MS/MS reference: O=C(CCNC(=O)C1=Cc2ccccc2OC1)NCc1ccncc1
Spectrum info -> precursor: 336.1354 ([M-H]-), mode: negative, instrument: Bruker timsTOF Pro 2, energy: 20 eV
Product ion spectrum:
mz:131.051 int:41
mz:149.072 int:23
mz:161.072 int:54
mz:174.056 int:46
mz:204.079 int:14
mz:336.136 int:100
CCS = 184.1
